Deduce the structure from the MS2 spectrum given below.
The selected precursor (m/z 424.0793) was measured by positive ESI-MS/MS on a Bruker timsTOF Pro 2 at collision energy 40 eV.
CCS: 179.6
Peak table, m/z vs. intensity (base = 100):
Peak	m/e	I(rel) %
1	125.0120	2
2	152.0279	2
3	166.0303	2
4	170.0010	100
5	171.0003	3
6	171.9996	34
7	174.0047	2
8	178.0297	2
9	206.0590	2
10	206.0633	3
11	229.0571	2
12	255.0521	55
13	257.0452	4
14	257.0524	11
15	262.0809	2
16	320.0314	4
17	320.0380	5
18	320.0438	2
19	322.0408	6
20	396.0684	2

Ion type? [M+Na]+. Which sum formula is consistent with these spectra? C18H16ClN5O4. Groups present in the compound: amide, nitro, benzene ring, aryl chloride. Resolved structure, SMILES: CN(Cc1cc([N+](=O)[O-])ccc1Cl)C(=O)CCn1nnc2ccccc2c1=O.
